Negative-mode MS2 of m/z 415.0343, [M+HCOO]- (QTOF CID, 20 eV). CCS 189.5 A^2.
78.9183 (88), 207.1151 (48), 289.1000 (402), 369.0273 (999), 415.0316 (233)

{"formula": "C15H19BrN2O2S", "diagnostic_ions": "78.9183 = bromide", "smiles": "O=C(NCc1ccc(Br)s1)NC1C2CCOC2C12CCC2"}
